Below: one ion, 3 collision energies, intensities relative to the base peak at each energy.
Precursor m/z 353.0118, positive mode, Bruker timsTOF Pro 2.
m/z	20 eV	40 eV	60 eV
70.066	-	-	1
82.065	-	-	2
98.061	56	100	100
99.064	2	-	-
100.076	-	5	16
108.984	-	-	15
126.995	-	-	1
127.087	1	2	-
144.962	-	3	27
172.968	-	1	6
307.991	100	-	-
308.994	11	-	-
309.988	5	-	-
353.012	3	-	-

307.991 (C11H12Cl2NO3S+) dominates at low energy and 98.061 (C5H8NO+) at high energy.
Ion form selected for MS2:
[M+H]+
Chemical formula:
C12H14Cl2N2O4S
Structural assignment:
CC1OCCN(S(=O)(=O)c2cccc(Cl)c2Cl)C1C(N)=O
